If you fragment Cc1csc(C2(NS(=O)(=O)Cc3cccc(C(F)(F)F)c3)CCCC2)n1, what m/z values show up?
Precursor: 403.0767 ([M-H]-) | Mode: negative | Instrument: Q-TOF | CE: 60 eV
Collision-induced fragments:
mz[145.0268] = 4
mz[98.0073] = 100
mz[77.9657] = 2
mz[70.9961] = 7
mz[63.9631] = 5
CCS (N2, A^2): 187.7
